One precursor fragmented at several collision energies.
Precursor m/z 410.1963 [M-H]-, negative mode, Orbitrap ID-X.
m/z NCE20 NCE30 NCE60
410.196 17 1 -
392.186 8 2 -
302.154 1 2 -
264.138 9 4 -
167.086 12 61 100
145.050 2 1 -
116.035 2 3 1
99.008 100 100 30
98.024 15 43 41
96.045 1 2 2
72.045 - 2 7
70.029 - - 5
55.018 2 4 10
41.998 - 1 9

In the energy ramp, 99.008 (C4H3O3-) starts as the base peak and 167.086 (C13H11-) ends as it.
- Elemental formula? C24H29NO5
- Which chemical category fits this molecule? Biphenyls and derivatives
- What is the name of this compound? Sacubitril
- What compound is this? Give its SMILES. CCOC(=O)C(C)CC(Cc1ccc(-c2ccccc2)cc1)NC(=O)CCC(=O)O
